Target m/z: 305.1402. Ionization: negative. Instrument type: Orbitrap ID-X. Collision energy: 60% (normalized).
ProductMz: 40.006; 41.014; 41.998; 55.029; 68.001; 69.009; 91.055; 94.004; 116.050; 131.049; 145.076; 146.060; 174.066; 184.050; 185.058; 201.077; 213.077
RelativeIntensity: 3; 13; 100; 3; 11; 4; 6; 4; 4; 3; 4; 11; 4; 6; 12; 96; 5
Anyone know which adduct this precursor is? [M-H]-. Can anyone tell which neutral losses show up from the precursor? C7H8 (toluene) to 213.077. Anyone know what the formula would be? C18H18N4O. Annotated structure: O=c1nc(NCCc2ccccc2)[nH]nc1Cc1ccccc1.
